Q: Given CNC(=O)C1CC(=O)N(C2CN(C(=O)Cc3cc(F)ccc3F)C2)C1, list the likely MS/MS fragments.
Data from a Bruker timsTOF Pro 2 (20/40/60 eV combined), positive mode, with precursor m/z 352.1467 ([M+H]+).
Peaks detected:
mz_values: [114.055,126.055,127.036,140.071,143.082,155.082,169.098,180.114,181.098,198.125,199.108,352.147]
intensity_values: [13,53,33,20,14,22,21,13,84,20,67,100]
